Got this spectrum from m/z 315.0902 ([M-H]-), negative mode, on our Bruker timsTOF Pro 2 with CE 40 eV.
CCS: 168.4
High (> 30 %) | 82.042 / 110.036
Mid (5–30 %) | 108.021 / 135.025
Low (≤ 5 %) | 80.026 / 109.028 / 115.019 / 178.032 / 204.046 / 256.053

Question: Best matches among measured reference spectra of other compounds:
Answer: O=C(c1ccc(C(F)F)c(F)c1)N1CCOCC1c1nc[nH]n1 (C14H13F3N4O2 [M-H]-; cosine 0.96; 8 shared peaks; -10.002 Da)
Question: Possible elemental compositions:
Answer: C15H13FN4O3 (+1.0 ppm), C8H21N4O5PS (+1.4 ppm), C11H12N10S (+2.4 ppm), C12H17ClF4N2O (+2.9 ppm), C15H16ClF3N2 (+6.5 ppm); 59 CHNOPSFCl formulas within 10 ppm
Question: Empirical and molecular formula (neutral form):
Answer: C15H13FN4O3
Question: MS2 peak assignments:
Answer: 135.025 C8H4FO-; 110.036 C4H4N3O-; 108.021 C4H2N3O-
Question: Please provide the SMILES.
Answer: O=C(c1ccc(F)c2occc12)N1CCOCC1c1nc[nH]n1
